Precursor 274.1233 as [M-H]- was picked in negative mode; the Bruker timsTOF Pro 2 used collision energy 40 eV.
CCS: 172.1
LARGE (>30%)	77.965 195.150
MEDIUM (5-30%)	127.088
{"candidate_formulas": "C11H21N3O3S (+0.8 ppm), C13H22ClNO3 (+6.4 ppm), C8H20ClF2N5O (-6.8 ppm), C11H18FN3O4 (+8.9 ppm); 19 CHNOPSFCl formulas within 10 ppm", "formula": "C11H21N3O3S", "fragments": "195.150 C11H19N2O-; 127.088 C6H11N2O-; 77.965 NO2S-", "rdbe": "3", "smiles": "C1(C(=O)NC2CCCC2)CCN(S(N)(=O)=O)CC1", "name": "N-cyclopentyl-1-sulfamoylpiperidine-4-carboxamide"}
